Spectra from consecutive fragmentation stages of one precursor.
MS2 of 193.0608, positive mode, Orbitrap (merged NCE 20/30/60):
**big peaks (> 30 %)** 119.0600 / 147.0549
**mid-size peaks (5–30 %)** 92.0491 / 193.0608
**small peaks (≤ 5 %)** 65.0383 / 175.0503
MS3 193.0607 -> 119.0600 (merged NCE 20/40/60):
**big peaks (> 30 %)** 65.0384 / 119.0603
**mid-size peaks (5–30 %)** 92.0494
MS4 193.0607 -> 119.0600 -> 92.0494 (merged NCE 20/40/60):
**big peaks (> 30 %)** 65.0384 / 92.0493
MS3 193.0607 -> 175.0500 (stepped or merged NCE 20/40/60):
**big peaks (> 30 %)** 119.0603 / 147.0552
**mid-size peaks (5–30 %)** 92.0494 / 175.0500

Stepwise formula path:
C9H9N2O3+ -(C2H2O3)-> C7H7N2+ -(CHN)-> C6H6N+
C9H9N2O3+ -(H2O)-> C9H7N2O2+
ADDUCT	[M+H]+
FORMULA	C9H8N2O3
SMILES	O=C(O)Cn1c(=O)[nH]c2ccccc21
